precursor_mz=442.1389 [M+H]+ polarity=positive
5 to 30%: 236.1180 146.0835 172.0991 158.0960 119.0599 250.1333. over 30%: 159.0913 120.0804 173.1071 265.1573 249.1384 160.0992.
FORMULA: C23H21F2N3O2S
GROUPS: aniline nitrogen; sulfonamide; benzene ring; imidazole; aryl fluoride
SMILES: CCn1c(CCc2ccccc2NS(=O)(=O)c2cc(F)ccc2F)nc2ccccc21
NAME: N-{2-[2-(1-ETHYL-1H-1,3-BENZODIAZOL-2-YL)ETHYL]PHENYL}-2,5-DIFLUOROBENZENE-1-SULFONAMIDE
INSTRUMENT: Orbitrap ID-X
COLLISION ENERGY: NCE 45
